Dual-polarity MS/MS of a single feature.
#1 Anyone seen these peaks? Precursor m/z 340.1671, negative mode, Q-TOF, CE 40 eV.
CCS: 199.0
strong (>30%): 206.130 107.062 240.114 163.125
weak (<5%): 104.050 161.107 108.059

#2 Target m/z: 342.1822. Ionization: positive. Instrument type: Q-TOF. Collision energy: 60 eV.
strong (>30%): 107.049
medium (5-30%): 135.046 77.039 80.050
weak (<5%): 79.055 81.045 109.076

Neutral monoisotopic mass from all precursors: 341.1744 from 340.1671 as [M-H]-, 341.1749 from 342.1822 as [M+H]+.
Q: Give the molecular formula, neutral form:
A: C19H23N3O3
Q: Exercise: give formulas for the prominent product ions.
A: from the [M-H]- precursor, 240.114 C14H14N3O-; 206.130 C11H16N3O-; 163.125 C10H15N2-; 107.062 C6H7N2-; 104.050 C7H6N-
Q: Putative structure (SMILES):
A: c1cc(CNC(=O)c2cnn(CC(C)C)c2C2CC2)ccc1C(=O)O
